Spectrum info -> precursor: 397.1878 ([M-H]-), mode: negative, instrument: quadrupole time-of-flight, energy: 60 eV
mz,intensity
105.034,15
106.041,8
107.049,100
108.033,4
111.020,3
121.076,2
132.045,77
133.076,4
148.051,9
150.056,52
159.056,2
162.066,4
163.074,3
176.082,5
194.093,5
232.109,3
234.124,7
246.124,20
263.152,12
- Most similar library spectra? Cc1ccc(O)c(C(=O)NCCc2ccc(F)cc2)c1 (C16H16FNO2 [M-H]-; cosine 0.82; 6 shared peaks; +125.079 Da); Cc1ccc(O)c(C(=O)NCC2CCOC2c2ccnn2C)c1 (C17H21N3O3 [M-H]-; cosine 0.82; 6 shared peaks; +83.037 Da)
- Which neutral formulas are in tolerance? C21H26N4O4 (-0.8 ppm), C13H28ClFN8O3 (-1.5 ppm), C22H22N8 (-4.2 ppm), C13H28ClF5N6 (-8.4 ppm); 87 CHNOPSFCl formulas within 10 ppm
- What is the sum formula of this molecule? C21H26N4O4
- Major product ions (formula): 150.056 C8H8NO2-; 132.045 C8H6NO-; 107.049 C7H7O-
- Please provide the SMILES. Cc1cccc(C(=O)NCC2CCn3ncc(C(=O)N4CCOCC4)c3C2)c1O
- Any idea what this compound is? 2-hydroxy-3-methyl-N-{[3-(morpholine-4-carbonyl)-4H,5H,6H,7H-pyrazolo[1,5-a]pyridin-5-yl]methyl}benzamide
